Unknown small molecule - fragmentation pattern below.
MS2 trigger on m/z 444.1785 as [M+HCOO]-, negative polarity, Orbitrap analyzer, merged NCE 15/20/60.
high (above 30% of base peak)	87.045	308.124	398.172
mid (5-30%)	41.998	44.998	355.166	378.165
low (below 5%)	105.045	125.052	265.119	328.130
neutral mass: 399.1806
precursor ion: C19H27FN3O8-
fragments: 398.172 C18H25FN3O6-; 308.124 C14H18N3O5-; 87.045 C4H7O2-
neutral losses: CH2O2 (formic acid from the adduct) to 398.172
diagnostic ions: 41.998 = cyanate
formula: C18H26FN3O6
rdbe: 7
class: Pyrimidine nucleosides / Pyrimidine 2-deoxyribonucleosides
groups: ester; pyrimidine
smiles: c1cn(C2OC(COC(=O)C(C)C)C(OC(=O)C(C)C)C2(C)F)c(=O)nc1N
name: Mericitabine
